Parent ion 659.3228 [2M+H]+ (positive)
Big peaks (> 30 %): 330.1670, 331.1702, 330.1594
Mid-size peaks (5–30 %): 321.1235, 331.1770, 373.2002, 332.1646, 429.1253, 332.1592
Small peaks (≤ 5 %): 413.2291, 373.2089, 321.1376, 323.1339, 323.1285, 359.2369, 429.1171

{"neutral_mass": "329.1562", "formula": "C18H23N3OS", "precursor_ion": "C36H47N6O2S2+", "instrument": "Bruker timsTOF Pro 2", "collision_energy": "20 eV"}
